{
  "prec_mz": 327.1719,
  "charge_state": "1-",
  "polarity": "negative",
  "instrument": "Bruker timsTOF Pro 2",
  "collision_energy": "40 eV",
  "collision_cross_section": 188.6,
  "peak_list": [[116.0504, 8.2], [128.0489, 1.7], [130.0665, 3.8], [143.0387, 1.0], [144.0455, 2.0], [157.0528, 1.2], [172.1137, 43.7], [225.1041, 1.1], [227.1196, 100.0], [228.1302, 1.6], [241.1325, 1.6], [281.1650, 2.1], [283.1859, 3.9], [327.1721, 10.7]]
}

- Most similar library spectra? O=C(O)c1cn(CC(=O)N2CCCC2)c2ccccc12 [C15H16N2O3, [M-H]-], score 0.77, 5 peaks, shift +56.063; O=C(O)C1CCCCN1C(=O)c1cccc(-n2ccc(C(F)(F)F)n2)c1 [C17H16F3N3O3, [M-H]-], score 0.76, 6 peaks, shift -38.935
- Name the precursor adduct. [M-H]-
- Candidate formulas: C12H24N8OS (-0.6 ppm), C14H27F3N2OS (-1.3 ppm), C19H24N2O3 (+1.5 ppm), C10H29N6O2PS (-5.7 ppm); 37 CHNOPSFCl formulas within 10 ppm
- Formula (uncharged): C19H24N2O3
- Proposed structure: C1CC(C(=O)O)CCN1C(=O)c1cn(CC(C)C)c2ccccc12
